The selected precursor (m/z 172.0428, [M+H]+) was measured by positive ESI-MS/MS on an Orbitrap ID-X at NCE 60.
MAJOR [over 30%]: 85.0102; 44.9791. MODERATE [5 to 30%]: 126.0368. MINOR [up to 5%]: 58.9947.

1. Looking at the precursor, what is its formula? C7H10NO2S+
2. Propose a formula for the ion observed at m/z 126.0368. C6H8NS+
3. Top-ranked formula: C7H9NO2S
4. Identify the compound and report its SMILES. Cc1nc(CC(=O)O)c(C)s1
